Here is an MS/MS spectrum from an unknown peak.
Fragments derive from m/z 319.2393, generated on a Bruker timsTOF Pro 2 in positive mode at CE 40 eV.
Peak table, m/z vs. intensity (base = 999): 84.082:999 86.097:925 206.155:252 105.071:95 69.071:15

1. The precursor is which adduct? [M+H]+
2. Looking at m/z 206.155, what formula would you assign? C13H20NO+
3. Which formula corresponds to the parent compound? C19H30N2O2
4. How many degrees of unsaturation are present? 6
5. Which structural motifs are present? amide; primary amine; benzene ring; piperidine
6. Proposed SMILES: CC(C)(C)C(N)C(=O)N1CCC(OCCc2ccccc2)CC1
7. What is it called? (2S)-2-amino-3,3-dimethyl-1-[4-(2-phenylethoxy)piperidin-1-yl]butan-1-one
